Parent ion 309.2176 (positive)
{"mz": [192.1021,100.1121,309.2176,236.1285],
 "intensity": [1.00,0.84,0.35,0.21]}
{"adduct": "[M+H]+", "formula": "C17H28N2O3", "precursor_ion": "C17H29N2O3+", "smiles": "CCCCOc1cc(C(=O)OCCN(CC)CC)ccc1N", "name": "Oxybuprocaine", "instrument": "Orbitrap ID-X", "collision_energy": "20% (normalized)"}
